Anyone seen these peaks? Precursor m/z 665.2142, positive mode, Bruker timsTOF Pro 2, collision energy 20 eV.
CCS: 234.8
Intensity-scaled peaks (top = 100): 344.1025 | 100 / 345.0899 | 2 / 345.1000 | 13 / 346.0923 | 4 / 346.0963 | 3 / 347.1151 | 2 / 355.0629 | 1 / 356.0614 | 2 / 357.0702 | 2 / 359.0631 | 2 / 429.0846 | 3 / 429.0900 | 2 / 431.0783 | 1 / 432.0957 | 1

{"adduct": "[2M+Na]+", "formula": "C13H18F3N3OS"}
